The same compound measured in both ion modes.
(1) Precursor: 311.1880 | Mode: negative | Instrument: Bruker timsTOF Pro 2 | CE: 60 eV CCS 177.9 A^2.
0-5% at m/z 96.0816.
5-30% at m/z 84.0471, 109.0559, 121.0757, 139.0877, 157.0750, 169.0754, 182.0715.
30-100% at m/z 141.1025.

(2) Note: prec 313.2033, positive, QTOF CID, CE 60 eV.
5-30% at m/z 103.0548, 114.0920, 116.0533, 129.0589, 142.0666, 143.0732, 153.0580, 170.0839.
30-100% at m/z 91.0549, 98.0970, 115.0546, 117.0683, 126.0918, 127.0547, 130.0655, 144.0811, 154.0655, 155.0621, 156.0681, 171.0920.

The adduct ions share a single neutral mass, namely 312.1953 from 311.1880 as [M-H]-, 312.1960 from 313.2033 as [M+H]+.
Question: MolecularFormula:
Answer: C18H24N4O
Question: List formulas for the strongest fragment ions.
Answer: from the [M-H]- precursor, 182.0715 C11H8N3-; 169.0754 C11H9N2-; 157.0750 C10H9N2-; 141.1025 C7H13N2O-; 121.0757 C7H9N2-
Question: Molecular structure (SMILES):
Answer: Cc1ccc(-c2n[nH]cc2CN2CC(C(N)=O)CCC2C)cc1
